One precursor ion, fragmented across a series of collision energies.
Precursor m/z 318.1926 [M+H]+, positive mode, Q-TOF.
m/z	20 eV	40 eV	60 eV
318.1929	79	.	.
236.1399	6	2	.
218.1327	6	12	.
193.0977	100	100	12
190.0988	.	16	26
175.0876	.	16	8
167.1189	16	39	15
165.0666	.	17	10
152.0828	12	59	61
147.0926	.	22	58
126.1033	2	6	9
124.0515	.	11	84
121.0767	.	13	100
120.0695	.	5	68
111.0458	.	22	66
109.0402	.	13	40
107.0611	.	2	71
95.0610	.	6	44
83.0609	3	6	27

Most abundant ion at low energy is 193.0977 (C10H13N2O2+); at high energy it is 121.0767 (C7H9N2+).
Determine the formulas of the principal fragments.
193.0977 C10H13N2O2+, 190.0988 C10H12N3O+, 175.0876 C10H11N2O+, 167.1189 C9H15N2O+, 165.0666 C8H9N2O2+, 152.0828 C7H10N3O+, 147.0926 C9H11N2+, 124.0515 C5H6N3O+
Which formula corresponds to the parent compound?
C16H23N5O2
Structure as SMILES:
CCc1cc(NC(=O)C2CCCOC2c2nccn2C)n(C)n1
Compound:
(2R,3R)-N-(3-ethyl-1-methyl-1H-pyrazol-5-yl)-2-(1-methyl-1H-imidazol-2-yl)oxane-3-carboxamide
